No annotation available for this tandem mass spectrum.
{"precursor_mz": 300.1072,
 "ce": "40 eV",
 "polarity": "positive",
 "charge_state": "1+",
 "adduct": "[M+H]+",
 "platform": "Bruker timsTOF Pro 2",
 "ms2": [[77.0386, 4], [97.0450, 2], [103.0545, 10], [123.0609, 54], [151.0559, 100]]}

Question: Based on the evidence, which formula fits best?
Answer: C14H18FNO3S
Question: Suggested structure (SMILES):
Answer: Cc1cc(C(=O)NCC2(S(C)(=O)=O)CC2)cc(C)c1F
